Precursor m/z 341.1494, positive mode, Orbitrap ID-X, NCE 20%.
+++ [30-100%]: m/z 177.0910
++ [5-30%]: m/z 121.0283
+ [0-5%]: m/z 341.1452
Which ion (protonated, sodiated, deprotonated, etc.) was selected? [M+H]+. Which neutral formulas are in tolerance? C17H22F2N2OS (+0.1 ppm), C19H20N2O4 (-0.5 ppm), C16H24ClF3O2 (+1.3 ppm), C19H26ClFS (-1.9 ppm), C9H22Cl2N10 (+4.5 ppm); 30 CHNOPSFCl formulas within 5 ppm. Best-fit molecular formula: C19H20N2O4. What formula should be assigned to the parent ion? C19H21N2O4+. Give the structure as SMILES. c1ccc(-c2cc(CNC(=O)c3ccc(OCCCC)cc3)no2)o1.
